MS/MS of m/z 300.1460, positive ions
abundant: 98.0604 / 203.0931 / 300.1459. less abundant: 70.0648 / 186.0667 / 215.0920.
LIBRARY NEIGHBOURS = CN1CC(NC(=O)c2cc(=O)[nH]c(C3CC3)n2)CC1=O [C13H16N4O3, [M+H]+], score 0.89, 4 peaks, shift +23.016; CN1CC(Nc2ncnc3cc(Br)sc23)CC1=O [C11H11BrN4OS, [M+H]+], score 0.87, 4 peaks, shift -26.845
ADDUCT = [M+H]+
NEUTRAL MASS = 299.1382
FORMULA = C15H17N5O2
SMILES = NC(=O)c1ccn(-c2ccccc2NC(=O)C2CCNC2)n1
INSTRUMENT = Bruker timsTOF Pro 2
COLLISION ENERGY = 20 eV
CCS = 164.3
